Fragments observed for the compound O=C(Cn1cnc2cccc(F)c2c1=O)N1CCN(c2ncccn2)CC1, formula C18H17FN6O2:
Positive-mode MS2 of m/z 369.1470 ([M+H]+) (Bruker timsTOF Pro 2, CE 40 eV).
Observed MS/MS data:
strong (>30%): 177.046
medium (5-30%): 122.072 147.036 165.114 205.041
weak (<5%): 148.020
